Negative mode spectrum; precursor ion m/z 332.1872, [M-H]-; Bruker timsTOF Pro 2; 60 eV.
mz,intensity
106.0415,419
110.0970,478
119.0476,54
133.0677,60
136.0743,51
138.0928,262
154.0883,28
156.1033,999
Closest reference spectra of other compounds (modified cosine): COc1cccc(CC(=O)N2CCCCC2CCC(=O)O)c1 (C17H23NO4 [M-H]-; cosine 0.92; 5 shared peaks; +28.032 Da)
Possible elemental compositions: C19H27NO4 (+1.4 ppm), C17H32FNS2 (-4.6 ppm), C20H28FNS (+5.5 ppm), C14H25F2N5O2 (-9.5 ppm); 21 CHNOPSFCl formulas within 10 ppm
State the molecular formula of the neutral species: C19H27NO4
Which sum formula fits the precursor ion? C19H26NO4-
What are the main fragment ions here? 156.1033 C8H14NO2-, 138.0928 C8H12NO-, 133.0677 C9H9O-, 110.0970 C7H12N-, 106.0415 C7H6O-
Anyone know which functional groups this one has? carboxylic acid; amide; methoxy; benzene ring; piperidine
Which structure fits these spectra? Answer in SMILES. C(CC(=O)O)C1CCCCN1C(=O)CCCc1ccc(OC)cc1
Name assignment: 3-{1-[4-(4-methoxyphenyl)butanoyl]piperidin-2-yl}propanoic acid
